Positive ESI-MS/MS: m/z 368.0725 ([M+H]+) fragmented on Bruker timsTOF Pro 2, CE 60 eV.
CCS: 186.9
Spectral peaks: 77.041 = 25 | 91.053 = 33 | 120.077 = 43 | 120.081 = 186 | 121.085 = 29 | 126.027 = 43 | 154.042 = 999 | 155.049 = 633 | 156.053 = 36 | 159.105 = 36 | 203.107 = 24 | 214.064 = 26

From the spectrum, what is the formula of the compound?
C17H18ClNO4S
Proposed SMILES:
CN(c1ccc(C)c(Cl)c1)S(=O)(=O)c1cccc(CC(=O)OC)c1
